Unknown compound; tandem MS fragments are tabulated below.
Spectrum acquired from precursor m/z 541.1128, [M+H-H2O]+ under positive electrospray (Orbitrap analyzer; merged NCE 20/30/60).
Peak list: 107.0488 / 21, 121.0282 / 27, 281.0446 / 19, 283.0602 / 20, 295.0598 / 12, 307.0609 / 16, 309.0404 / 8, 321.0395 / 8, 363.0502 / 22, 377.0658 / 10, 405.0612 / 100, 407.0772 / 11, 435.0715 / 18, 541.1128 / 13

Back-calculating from [M+H-H2O]+, 541.1128 + 17.0033 yields a neutral mass of 558.1161 Da.
How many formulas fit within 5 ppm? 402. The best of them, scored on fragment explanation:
C24H15FN10O6 +0.1 ppm, 100%
C28H24F2O8S +0.2 ppm, 100%
C32H19FN4O3S -0.2 ppm, 100%
C30H22O11 -0.2 ppm, 100%
C26H27ClN4O4S2 -0.2 ppm, 100%
Parsimony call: C30H22O11 (-0.2 ppm, RDBE 20) beats C24H15FN10O6, which covers the fragments equally but needs more heteroatom kinds.
The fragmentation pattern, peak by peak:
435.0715 C23H15O9+, loss of C7H6O
405.0612 C22H13O8+, loss of C8H8O2
363.0502 C20H11O7+, loss of C10H10O3
307.0609 C18H11O5+, loss of C12H10O5
295.0598 C17H11O5+, loss of C13H10O5
283.0602 C16H11O5+, loss of C14H10O5
281.0446 C16H9O5+, loss of C14H12O5
121.0282 C7H5O2+, loss of C23H16O8
107.0488 C7H7O+, loss of C23H14O9; hydroxybenzyl
What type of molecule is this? Phenylpropanoids and polyketides / 2-arylbenzofuran flavonoids
Answer: C30H22O11, Oc1cc2c(c3c1CC(O)C(c1ccc(O)cc1)O3)C1(Oc3cc(O)cc(O)c3C1=O)C(O)(c1ccc(O)cc1)O2
